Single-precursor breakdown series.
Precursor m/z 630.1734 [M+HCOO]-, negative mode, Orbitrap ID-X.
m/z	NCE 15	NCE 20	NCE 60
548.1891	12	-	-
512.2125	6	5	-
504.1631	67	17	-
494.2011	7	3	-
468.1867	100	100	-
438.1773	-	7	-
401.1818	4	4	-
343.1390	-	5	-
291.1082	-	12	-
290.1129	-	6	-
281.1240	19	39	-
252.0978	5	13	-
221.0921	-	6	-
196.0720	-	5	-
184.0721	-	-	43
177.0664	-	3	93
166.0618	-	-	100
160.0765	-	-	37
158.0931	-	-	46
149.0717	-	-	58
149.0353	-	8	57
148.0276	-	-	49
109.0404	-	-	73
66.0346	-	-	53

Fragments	548.1891 C25H31ClN5O7-
Formula	C25H33Cl2N5O7
Smiles	CCC1NC(=O)C2C(Cl)C(Cl)CN2C(=O)C(C(C)O)NC(=O)CC(c2ccccc2)NC(=O)C(CO)NC1=O
Name	Astin A
Reported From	Aster tataricus
